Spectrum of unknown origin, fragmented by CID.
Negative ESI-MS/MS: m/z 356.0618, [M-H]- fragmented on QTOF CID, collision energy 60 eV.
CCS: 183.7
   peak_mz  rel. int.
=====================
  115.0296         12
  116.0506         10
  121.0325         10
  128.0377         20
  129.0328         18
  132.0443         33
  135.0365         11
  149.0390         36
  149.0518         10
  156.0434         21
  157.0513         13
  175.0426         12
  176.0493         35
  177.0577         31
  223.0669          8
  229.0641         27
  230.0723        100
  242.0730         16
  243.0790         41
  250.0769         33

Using [M-H]-, the arithmetic 356.0618 + 1.0073 gives 357.0691 Da for M.
Elemental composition C16H12FN5O2S (-1.4 ppm, RDBE 13), picked from 121 formulas within 10 ppm.
Which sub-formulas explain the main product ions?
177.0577 C8H6FN4-, loss of C8H5NO2S
175.0426 C8H4FN4-, loss of C8H7NO2S
157.0513 C8H5N4-, loss of C8H6FNO2S
116.0506 C8H6N-, loss of C8H5FN4O2S
The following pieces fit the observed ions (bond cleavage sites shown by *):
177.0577 *Nc1cc(-c2nc[nH]n2)ccc1F
175.0426 *Nc1cc(-c2nc[nH]n2)ccc1F
157.0513 *Nc1cc(-c2nc[nH]n2)ccc1*
116.0506 *c1cccc(C)c1C#N
The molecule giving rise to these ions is c1(NS(=O)(=O)c2cccc(C)c2C#N)cc(-c2nc[nH]n2)ccc1F (C16H12FN5O2S).
